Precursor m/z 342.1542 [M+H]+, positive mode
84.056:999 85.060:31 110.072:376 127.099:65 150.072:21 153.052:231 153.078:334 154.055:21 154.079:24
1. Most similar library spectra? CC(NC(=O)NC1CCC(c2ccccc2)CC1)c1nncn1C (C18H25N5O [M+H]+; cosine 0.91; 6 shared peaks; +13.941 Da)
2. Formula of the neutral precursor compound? C15H18F3N5O
3. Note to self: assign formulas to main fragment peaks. 153.078 C6H9N4O+, 127.099 C5H11N4+, 84.056 C3H6N3+
4. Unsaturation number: 8
5. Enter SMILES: c1cc(C(F)(F)F)ccc1CCNC(=O)NC(C)c1nncn1C
6. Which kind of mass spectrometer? Bruker timsTOF Pro 2
7. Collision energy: 40 eV
8. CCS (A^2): 165.6
